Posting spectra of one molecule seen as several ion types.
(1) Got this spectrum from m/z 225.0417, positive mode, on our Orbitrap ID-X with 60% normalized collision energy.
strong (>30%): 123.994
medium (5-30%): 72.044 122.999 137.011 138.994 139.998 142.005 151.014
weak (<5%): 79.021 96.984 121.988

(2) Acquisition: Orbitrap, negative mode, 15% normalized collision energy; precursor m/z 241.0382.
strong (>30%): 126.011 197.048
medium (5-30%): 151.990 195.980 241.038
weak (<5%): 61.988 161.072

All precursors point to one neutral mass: 242.0450 from 225.0417 as [M+H-H2O]+, 242.0455 from 241.0382 as [M-H]-.
1. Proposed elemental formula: C10H11ClN2O3
2. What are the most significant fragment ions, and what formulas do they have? from the [M-H]- precursor, 197.048 C9H10ClN2O-, 195.980 C8H3ClNO3-, 161.072 C9H9N2O-, 151.990 C7H3ClNO-, 126.011 C6H5ClN-
3. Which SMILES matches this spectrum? CN(C)C(=O)Nc1ccc(Cl)c(C(=O)O)c1
